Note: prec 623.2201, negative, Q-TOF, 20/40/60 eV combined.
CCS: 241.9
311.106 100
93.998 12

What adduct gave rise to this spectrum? [2M-H]-. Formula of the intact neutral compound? C14H20N2O4S. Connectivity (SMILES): CS(=O)(=O)NCc1ccc(C(=O)NCC2CC=CCC2)o1.
